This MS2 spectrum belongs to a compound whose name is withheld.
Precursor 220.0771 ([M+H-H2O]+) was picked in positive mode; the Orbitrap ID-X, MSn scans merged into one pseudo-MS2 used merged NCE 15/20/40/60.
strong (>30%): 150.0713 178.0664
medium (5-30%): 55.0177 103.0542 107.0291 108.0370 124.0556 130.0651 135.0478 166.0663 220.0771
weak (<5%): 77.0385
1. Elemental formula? C12H12FNO3
2. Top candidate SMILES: O=C(O)CCN1C(=O)CCc2cc(F)ccc21
